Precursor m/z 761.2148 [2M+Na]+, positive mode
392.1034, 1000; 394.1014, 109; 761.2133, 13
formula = C21H20ClNO3
precursor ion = C42H40Cl2N2NaO6+
instrument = Bruker timsTOF Pro 2
collision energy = 20/40/60 eV combined
ccs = 286.0
